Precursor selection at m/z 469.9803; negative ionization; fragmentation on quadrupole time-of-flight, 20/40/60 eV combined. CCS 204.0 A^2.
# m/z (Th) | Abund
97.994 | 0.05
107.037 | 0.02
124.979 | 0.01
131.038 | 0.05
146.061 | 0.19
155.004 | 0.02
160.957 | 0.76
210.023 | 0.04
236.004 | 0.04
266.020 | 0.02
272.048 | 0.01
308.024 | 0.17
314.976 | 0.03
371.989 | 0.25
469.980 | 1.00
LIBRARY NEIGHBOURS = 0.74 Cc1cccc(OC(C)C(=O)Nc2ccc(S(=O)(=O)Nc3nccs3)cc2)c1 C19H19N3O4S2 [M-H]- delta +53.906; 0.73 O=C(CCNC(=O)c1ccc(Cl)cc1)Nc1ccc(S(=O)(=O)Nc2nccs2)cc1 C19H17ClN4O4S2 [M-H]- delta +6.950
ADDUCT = [M-H]-
FORMULA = C18H15Cl2N3O4S2
SMILES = c1(NS(=O)(=O)c2ccc(NC(=O)C(C)Oc3ccc(Cl)cc3Cl)cc2)nccs1
NAME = 2-(2,4-dichlorophenoxy)-N-{4-[(1,3-thiazol-2-yl)sulfamoyl]phenyl}propanamide
